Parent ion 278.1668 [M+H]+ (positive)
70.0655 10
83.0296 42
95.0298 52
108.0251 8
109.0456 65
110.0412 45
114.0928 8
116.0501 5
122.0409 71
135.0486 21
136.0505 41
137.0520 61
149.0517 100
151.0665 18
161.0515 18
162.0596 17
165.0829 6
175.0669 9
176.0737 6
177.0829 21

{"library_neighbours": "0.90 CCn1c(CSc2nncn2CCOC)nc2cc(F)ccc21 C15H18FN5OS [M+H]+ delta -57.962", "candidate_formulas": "C15H20FN3O (+1.7 ppm), C18H19N3 (+5.9 ppm), C10H20F5N3 (+6.4 ppm); 10 CHNOPSFCl formulas within 10 ppm", "formula": "C15H20FN3O", "fragments": "177.0829 C10H10FN2+, 151.0665 C8H8FN2+, 149.0517 C8H6FN2+, 137.0520 C7H6FN2+, 109.0456 C7H6F+", "diagnostic_ions": "109.0456 = fluorobenzyl", "smiles": "CCn1c(CN(CCO)C2CC2)nc2cc(F)ccc21", "instrument": "Bruker timsTOF Pro 2", "collision_energy": "60 eV", "ccs": "161.9"}
